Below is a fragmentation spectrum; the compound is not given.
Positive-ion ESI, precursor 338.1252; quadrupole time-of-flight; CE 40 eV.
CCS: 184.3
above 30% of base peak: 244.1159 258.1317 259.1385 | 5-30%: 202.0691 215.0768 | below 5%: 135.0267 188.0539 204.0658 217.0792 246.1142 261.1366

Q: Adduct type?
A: [M+H]+
Q: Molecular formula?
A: C17H23NO2S2
Q: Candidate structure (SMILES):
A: CC(C)Cc1ccc(-c2csc(C(C)(C)S(C)(=O)=O)n2)cc1
